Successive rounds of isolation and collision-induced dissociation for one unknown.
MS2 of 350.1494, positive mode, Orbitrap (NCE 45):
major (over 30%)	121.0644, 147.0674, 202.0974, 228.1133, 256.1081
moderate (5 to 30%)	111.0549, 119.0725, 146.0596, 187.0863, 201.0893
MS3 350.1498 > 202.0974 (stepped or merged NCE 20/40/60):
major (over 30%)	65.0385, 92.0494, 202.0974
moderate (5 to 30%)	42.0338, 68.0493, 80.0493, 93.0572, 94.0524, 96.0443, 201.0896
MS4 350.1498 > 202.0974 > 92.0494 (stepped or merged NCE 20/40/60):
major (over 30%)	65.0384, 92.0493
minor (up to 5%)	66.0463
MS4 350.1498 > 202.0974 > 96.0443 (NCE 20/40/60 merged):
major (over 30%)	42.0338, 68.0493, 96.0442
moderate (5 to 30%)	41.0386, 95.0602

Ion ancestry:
C20H20N3O3+ -(C9H8O2)-> C11H12N3O+ -(C5H6N2O)-> C6H6N+
How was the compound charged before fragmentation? [M+H]+. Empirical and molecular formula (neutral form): C20H19N3O3. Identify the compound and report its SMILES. Cc1ccc(Oc2ccc(NC(=O)C(C)Oc3ccccc3)cc2)nn1.
